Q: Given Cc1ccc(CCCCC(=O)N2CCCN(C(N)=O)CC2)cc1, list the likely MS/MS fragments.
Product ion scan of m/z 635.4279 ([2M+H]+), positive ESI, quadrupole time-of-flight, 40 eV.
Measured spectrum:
strong (>30%): 101.1080 144.1141 275.2125 301.1919 318.2187
Collision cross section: 241.0
